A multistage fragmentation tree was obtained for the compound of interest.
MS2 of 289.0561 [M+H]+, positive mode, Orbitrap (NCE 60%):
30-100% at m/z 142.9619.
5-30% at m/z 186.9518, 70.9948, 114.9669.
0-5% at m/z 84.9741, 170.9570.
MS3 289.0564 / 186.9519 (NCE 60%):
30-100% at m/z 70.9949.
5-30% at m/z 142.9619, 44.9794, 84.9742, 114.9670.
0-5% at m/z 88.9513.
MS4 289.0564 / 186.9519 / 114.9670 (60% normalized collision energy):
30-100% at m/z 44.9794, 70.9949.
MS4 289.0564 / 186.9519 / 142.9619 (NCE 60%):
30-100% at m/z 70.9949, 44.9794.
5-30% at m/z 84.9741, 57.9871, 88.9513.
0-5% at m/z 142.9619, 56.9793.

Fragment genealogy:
C12H17O4S2+, minus C6H14O gives C6H3O3S2+, minus C2O3 gives C4H3S2+
C12H17O4S2+, minus C6H14O gives C6H3O3S2+, minus CO2 gives C5H3OS2+
Formula	C12H16O4S2
Class	Organic acids and derivatives > Carboxylic acids and derivatives > Dicarboxylic acids and derivatives
Name	malotilate
Smiles	CC(C)OC(=O)C(C(=O)OC(C)C)=C1SC=CS1
